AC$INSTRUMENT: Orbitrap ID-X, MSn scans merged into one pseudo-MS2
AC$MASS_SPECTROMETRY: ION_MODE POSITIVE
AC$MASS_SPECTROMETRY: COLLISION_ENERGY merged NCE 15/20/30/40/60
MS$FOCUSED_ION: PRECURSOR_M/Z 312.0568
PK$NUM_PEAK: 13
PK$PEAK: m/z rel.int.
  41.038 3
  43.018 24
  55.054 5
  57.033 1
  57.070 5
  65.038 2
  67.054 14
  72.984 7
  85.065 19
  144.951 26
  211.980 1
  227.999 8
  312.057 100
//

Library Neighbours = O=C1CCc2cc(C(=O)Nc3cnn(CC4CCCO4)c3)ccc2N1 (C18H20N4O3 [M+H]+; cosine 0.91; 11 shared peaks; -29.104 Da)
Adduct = [M+H]+
Formula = C13H14ClN3O2S
Smiles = O=C(Nc1cnn(CC2CCCO2)c1)c1ccc(Cl)s1
Name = 5-chloro-N-{1-[(oxolan-2-yl)methyl]-1H-pyrazol-4-yl}thiophene-2-carboxamide
